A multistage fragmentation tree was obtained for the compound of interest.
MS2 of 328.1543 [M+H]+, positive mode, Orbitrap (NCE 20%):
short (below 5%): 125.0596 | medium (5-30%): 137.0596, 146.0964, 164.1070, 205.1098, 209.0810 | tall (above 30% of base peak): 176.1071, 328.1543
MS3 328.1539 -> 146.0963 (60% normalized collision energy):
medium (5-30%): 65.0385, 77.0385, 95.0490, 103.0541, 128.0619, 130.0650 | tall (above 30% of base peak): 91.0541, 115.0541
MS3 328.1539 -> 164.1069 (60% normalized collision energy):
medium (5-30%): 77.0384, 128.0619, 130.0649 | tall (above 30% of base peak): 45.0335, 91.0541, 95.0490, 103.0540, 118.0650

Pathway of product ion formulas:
C19H22NO4+ -(C9H10O4)-> C10H12N+
C19H22NO4+ -(C9H8O3)-> C10H14NO+
FORMULA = C19H21NO4
SMILES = COc1ccccc1OCC(=O)N1CCOC(c2ccccc2)C1
